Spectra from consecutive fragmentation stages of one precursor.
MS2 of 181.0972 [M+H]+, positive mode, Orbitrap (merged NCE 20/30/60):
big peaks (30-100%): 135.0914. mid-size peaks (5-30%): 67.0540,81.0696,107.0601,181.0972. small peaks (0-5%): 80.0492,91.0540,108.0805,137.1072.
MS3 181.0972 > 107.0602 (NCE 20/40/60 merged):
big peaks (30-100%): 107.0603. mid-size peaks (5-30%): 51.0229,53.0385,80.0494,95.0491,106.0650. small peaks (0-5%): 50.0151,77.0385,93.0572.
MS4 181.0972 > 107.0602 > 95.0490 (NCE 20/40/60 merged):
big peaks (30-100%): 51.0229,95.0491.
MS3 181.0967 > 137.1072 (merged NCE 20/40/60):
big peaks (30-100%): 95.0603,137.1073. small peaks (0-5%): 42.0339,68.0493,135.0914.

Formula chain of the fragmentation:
C9H13N2O2+ -(C3H6O2)-> C6H7N2+
C9H13N2O2+ -(CO2)-> C8H13N2+
FORMULA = C9H12N2O2
SMILES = O=C(O)Cc1n[nH]c2c1CCCC2
NAME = 2-(4,5,6,7-tetrahydro-1H-indazol-3-yl)acetic acid
